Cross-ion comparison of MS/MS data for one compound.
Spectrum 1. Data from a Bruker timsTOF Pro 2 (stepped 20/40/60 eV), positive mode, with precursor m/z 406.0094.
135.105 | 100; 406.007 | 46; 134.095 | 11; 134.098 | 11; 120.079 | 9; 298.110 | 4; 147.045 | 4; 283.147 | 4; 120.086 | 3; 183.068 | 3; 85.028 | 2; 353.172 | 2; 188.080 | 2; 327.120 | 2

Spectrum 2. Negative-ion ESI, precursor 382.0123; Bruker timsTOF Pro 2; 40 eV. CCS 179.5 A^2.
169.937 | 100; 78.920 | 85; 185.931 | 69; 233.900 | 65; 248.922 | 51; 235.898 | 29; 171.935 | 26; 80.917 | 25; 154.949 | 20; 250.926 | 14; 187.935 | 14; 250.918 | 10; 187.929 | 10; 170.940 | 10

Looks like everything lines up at 383.0202 from 406.0094 as [M+Na]+; 383.0196 from 382.0123 as [M-H]- neutral.
Question: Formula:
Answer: C16H18BrNO3S
Question: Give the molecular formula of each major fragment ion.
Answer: from the [M+Na]+ precursor, 135.105 C9H13N+
Question: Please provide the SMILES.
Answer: COc1cc(S(=O)(=O)Nc2c(C)cc(C)cc2C)ccc1Br
Question: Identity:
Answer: 4-bromo-3-methoxy-N-(2,4,6-trimethylphenyl)benzene-1-sulfonamide
